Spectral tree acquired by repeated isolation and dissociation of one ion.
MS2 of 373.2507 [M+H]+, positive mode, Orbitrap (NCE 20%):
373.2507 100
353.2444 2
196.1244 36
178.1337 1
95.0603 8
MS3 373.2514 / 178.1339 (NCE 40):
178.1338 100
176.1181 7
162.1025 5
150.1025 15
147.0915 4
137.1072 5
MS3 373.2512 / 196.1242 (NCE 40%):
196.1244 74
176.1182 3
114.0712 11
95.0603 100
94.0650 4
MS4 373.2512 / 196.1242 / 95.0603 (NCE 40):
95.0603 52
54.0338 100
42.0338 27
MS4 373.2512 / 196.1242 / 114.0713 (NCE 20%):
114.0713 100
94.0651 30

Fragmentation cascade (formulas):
C20H30FN6+, minus C10H14FN3 gives C10H16N3+
C20H30FN6+, minus C10H15N3 gives C10H15FN3+, minus C5H8FN gives C5H7N2+
C20H30FN6+, minus C10H15N3 gives C10H15FN3+, minus C4H6N2 gives C6H9FN+
Give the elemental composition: C20H29FN6. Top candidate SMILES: Cc1nc2c(c(N(C)CC3CC(F)CN3Cc3nccn3C)n1)CCCC2.
